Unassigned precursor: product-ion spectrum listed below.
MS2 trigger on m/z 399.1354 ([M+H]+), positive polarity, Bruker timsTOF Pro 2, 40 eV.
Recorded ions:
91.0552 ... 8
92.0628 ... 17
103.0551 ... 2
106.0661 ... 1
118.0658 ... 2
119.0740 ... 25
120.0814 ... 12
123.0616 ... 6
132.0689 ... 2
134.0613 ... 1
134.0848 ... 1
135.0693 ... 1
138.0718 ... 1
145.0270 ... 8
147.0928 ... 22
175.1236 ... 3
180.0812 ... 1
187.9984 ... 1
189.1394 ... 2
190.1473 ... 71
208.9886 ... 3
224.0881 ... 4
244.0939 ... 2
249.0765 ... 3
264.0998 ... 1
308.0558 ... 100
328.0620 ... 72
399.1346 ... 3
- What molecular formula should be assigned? C19H21F3N2O2S
- Proposed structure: CCCCN1Cc2ccc(NS(=O)(=O)c3ccccc3C(F)(F)F)cc2C1
- State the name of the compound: N-(2-butyl-2,3-dihydro-1H-isoindol-5-yl)-2-(trifluoromethyl)benzene-1-sulfonamide
